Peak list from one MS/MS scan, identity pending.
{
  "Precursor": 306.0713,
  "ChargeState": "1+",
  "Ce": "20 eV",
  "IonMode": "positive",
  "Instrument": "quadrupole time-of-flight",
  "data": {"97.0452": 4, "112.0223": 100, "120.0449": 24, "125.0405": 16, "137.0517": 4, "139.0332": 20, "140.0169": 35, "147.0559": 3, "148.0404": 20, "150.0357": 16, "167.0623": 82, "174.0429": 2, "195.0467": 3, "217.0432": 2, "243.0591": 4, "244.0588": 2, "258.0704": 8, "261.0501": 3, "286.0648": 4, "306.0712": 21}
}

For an [M+H]+ ion, the uncharged species has mass 306.0713 - 1.0073 = 305.0640 Da.
Candidates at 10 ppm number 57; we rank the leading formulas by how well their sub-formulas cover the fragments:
C14H12FN3O2S +2.0 ppm, 100%
C12H17FNO3PS -3.5 ppm, 100%
C13H17ClFNO2S -4.0 ppm, 100%
C11H10F3N3O4 +5.5 ppm, 100%
C11H13F2N3O3S -1.8 ppm, 99%
Coverage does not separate C14H12FN3O2S from C11H10F3N3O4; the formula is C14H12FN3O2S (+2.0 ppm, RDBE 10).
Subformula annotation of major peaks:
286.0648 C14H12N3O2S+, loss of hydrogen fluoride (FH)
167.0623 C8H8FN2O+, loss of C6H5NOS
125.0405 C7H6FO+, loss of C7H7N3OS
97.0452 C6H6F+, loss of C8H7N3O2S
Suggested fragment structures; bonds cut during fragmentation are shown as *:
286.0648 *c1ccccc1OCc1noc(Cc2csc(C)n2)n1
125.0405 *COc1ccccc1F
97.0452 *c1ccccc1F
Identified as c1(C)nc(Cc2nc(COc3ccccc3F)no2)cs1 (molecular formula C14H12FN3O2S).
